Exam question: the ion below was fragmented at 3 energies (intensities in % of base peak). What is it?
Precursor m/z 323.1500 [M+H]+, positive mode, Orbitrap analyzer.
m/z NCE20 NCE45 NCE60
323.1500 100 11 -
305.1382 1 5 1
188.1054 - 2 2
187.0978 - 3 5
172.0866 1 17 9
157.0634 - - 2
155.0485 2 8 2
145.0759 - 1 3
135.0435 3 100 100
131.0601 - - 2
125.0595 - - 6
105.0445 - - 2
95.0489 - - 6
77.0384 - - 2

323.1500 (C18H19N4O2+) dominates at low energy and 135.0435 (C8H7O2+) at high energy.
Label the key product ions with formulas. 172.0866 C10H10N3+, 135.0435 C8H7O2+
Q: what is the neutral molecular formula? C18H18N4O2
Give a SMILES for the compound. COc1ccc(C(=O)NCc2cncc(-c3cnn(C)c3)c2)cc1
